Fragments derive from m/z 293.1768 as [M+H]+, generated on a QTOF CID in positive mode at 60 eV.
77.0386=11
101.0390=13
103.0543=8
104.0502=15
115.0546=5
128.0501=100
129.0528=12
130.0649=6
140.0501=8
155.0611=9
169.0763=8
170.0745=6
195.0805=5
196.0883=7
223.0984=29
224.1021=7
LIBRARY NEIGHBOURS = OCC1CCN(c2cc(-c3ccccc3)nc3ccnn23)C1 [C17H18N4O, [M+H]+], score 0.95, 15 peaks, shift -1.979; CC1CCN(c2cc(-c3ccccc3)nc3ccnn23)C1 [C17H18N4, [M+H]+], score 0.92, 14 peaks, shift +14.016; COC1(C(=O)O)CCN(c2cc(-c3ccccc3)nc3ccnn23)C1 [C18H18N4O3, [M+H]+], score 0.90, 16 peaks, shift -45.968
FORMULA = C18H20N4
FRAGMENTS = 223.0984 C13H11N4+; 196.0883 C12H10N3+; 77.0386 C6H5+
SMILES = CCC1CCN(c2cc(-c3ccccc3)nc3ccnn23)C1
NAME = 3-ethyl-1-{5-phenylpyrazolo[1,5-a]pyrimidin-7-yl}pyrrolidine
